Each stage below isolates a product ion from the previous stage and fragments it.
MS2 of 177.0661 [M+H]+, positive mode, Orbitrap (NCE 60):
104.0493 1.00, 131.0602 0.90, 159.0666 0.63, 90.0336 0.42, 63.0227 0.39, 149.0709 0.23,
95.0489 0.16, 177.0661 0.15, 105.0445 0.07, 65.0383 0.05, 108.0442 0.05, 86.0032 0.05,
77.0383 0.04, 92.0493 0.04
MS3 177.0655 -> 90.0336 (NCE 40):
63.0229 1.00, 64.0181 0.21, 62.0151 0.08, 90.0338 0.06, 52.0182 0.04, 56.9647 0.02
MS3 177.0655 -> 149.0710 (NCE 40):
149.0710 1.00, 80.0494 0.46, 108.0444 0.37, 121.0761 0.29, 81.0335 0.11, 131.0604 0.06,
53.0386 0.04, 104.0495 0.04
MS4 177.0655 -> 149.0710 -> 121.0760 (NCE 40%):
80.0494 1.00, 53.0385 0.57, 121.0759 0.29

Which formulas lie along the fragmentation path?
C9H9N2O2+ -(CO)-> C8H9N2O+ -(CO)-> C7H9N2+
formula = C9H8N2O2
smiles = OC(=O)c1cccc2[nH]c(C)nc12
